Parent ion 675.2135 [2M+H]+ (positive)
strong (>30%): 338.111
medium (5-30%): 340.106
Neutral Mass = 337.1031
Formula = C14H19N5OS2
Instrument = Bruker timsTOF Pro 2
Collision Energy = 20 eV
Ccs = 243.8
